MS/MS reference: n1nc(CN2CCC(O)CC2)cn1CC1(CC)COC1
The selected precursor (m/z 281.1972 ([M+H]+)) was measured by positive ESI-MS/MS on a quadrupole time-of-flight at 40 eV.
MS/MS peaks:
79.054:5[C6H7+] 82.066:5[C5H8N+] 84.081:11[C5H10N+] 94.066:6[C6H8N+] 96.069:6 96.081:7[C6H10N+] 109.077:5 114.092:100[C6H12NO+] 120.081:9 122.097:11 128.108:11 135.092:5[C8H11N2+] 137.108:9 153.103:16 223.181:10
CCS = 170.6
